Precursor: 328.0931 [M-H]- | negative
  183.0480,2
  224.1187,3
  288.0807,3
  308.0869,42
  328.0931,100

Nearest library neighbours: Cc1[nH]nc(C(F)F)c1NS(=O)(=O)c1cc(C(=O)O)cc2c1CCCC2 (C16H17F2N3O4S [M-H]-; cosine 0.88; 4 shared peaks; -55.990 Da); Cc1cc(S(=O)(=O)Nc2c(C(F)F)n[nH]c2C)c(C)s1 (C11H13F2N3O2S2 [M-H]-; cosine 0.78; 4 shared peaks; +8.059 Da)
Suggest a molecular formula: C14H17F2N3O2S
Major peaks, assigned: 308.0869 C14H15FN3O2S-
Total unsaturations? 7
Structure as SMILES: Cc1cc(C)c(S(=O)(=O)Nc2c(C(F)F)n[nH]c2C)c(C)c1
MS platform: Orbitrap ID-X
Energy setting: NCE 20%
